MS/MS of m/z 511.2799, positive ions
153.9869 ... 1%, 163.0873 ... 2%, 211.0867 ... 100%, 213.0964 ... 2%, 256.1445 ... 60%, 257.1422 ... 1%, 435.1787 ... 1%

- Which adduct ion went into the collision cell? [2M+H]+
- Formula: C15H17N3O
- In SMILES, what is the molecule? CN(C)C(=O)c1ccc(NCc2ccncc2)cc1
- Structure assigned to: N,N-dimethyl-4-{[(pyridin-4-yl)methyl]amino}benzamide
- Instrument: Bruker timsTOF Pro 2
- CE: 40 eV
- Collision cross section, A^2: 221.9
